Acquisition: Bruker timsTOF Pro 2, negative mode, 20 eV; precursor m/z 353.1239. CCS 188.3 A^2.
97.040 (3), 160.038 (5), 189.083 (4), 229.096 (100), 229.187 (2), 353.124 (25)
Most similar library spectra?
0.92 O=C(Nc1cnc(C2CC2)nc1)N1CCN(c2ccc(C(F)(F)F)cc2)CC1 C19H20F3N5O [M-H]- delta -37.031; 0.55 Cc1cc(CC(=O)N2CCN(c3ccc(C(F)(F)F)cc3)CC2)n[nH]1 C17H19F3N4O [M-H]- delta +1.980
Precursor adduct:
[M-H]-
Exact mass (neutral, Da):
354.1304
Suggest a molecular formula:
C16H17F3N4O2
Deduce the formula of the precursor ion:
C16H16F3N4O2-
Which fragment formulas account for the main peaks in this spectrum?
229.096 C11H12F3N2-, 189.083 C11H10FN2-, 160.038 C7H5F3N-
Structure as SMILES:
Cc1cc(NC(=O)N2CCN(c3ccc(C(F)(F)F)cc3)CC2)no1
